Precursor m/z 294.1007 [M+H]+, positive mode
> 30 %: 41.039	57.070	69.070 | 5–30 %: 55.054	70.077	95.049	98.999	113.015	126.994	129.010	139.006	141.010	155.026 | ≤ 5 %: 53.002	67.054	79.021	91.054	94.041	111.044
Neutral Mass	293.0931
Candidate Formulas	C7H15F4N5OS (+0.3 ppm), C14H16ClN3O2 (+1.1 ppm), C9H19ClF3N3S (-2.1 ppm), C11H20Cl2F3N (+3.2 ppm), C12H21ClNO3P (-4.6 ppm); 17 CHNOPSFCl formulas within 5 ppm
Formula	C14H16ClN3O2
Smiles	CC(C)(C)C(=O)C(Oc1ccc(Cl)cc1)n1cncn1
Name	triadimefon
Instrument	Orbitrap ID-X
Collision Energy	NCE 60
